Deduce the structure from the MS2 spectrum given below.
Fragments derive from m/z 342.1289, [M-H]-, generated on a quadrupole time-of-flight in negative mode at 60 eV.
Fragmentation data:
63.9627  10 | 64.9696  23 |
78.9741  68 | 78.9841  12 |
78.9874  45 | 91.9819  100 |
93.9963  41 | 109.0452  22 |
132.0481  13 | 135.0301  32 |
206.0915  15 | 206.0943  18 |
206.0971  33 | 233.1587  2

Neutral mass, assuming [M-H]-: 342.1289 + 1.0073 = 343.1362 Da.
How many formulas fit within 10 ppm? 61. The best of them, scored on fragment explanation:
C15H22FN3O3S -1.2 ppm, 100%
C9H23FN7O2PS +1.8 ppm, 93%
C18H21N3O2S +2.1 ppm, 92%
C10H25N5O4S2 +4.0 ppm, 96%
C12H23F2N3O4S -4.5 ppm, 97%
Fragment-based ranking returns C15H22FN3O3S; error = -1.2 ppm, RDBE = 6.
Top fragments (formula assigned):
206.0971 C7H16N3O2S-, loss of C8H5FO
109.0452 C7H6F-, loss of C8H15N3O3S
93.9963 CH4NO2S-, loss of C14H17FN2O
91.9819 CH2NO2S-, loss of C14H19FN2O
78.9874 CH3O2S-, loss of C14H18FN3O
78.9741 HNO2S-, loss of C15H20FN2O
64.9696 HO2S-, loss of C15H20FN3O
63.9627 O2S-, loss of C15H21FN3O
Q: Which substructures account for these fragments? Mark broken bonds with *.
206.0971 *N1CCN(CCNS(C)(=O)=O)CC1
109.0452 *Cc1ccccc1F
93.9963 *NS(C)(=O)=O
91.9819 *NS(C)(=O)=O
It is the C15H22FN3O3S compound drawn as CS(=O)(=O)NCCN1CCN(C(=O)Cc2ccccc2F)CC1.
